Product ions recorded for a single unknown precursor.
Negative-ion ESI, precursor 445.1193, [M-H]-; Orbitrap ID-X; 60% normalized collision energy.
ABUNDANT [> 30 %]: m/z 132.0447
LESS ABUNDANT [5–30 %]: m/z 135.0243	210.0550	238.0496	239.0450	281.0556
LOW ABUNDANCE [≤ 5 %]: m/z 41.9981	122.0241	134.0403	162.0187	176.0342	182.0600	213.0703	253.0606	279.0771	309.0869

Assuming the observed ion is [M-H]-, M is 445.1193 + 1.0073 = 446.1266 Da.
With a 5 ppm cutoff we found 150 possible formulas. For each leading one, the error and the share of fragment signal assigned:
C19H20FN6O4P -0.4 ppm, 100%
C20H20ClFN6O3 -0.8 ppm, 100%
C25H19FN2O5 -2.7 ppm, 100%
No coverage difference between C25H19FN2O5 and C19H20FN6O4P was observed; formula = C25H19FN2O5 (-2.7 ppm, RDBE 17).
Peak-by-peak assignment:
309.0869 C17H13N2O4-, loss of C8H5FO
281.0556 C15H9N2O4-, loss of C10H9FO
253.0606 C14H9N2O3-, loss of C11H9FO2
238.0496 C14H8NO3-, loss of C11H10FNO2
176.0342 C9H6NO3-, loss of C16H12FNO2
134.0403 C8H5FN-, loss of C17H13NO5
132.0447 C8H6NO-, loss of C17H12FNO4
122.0241 C6H4NO2-, loss of C19H14FNO3
Product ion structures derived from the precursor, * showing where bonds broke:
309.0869 *Nc1c(C(=O)Nc2ccc3c(c2)OCCO3)oc2ccccc12
176.0342 *C(=O)Nc1ccc2c(c1)OCCO2
Identified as c12ccc(NC(=O)c3oc4ccccc4c3NC(=O)Cc3ccc(F)cc3)cc1OCCO2 (molecular formula C25H19FN2O5).
